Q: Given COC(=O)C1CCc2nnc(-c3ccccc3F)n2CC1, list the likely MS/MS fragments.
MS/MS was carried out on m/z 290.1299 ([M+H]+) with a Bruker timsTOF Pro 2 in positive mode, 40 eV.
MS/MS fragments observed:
<mz>230.1099 176.0628 122.0408 290.1310 202.0782 214.0786 190.0785 215.0855 228.0944 164.0627 258.1045 92.0499 109.0764 201.0706</mz>
<I>100 19 15 12 8 8 7 5 5 5 4 4 3 2</I>
